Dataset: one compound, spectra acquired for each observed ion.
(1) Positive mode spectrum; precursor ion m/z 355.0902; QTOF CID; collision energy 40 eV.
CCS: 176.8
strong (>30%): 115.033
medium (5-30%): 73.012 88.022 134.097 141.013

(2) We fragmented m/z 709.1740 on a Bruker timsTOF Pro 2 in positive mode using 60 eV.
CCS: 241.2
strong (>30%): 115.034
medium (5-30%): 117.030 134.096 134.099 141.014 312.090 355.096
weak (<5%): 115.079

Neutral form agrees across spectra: 354.0829 from 355.0902 as [M+H]+; 354.0834 from 709.1740 as [2M+H]+.
Q: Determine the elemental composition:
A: C14H18N4O3S2
Q: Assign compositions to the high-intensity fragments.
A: from the [2M+H]+ precursor, 115.034 C4H7N2S+
Q: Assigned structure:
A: Cc1cnc(NC(=O)NCc2ccc(S(=O)(=O)N(C)C)cc2)s1
